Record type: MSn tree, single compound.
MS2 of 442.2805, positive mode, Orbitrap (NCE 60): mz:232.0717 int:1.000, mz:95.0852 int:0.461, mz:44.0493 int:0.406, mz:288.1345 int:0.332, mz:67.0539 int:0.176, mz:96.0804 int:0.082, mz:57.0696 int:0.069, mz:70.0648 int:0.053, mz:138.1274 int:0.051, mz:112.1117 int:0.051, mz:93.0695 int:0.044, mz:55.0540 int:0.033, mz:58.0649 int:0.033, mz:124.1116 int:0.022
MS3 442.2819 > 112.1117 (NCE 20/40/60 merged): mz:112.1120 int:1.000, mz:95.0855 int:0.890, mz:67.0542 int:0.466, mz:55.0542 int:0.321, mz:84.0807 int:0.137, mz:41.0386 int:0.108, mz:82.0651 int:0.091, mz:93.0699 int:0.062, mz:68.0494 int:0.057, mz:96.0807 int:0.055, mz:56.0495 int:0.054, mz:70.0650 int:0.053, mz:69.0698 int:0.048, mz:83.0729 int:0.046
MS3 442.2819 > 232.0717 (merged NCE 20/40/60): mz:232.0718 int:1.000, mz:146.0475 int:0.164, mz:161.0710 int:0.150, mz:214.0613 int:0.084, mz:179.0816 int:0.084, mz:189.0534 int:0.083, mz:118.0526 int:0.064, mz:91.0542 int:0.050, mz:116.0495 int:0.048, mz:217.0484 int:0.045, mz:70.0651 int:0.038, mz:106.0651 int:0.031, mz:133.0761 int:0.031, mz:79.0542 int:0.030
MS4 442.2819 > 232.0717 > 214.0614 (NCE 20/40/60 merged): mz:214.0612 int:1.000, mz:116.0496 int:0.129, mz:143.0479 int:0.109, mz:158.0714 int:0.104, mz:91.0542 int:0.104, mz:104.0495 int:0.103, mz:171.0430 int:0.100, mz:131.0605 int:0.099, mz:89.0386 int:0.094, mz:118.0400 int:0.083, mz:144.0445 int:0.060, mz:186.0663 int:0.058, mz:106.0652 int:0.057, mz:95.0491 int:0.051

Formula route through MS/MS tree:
C24H36N5O3+ -(C17H22N4O3)-> C7H14N+
C24H36N5O3+ -(C13H26N2)-> C11H10N3O3+ -(H2O)-> C11H8N3O2+
Adduct	[M+H]+
Formula	C24H35N5O3
Smiles	CC(C)Cn1c(=O)[nH]c(=O)c2c(C(=O)N3CCCC34CCN(C)CC4)cc(C(C)C)nc21
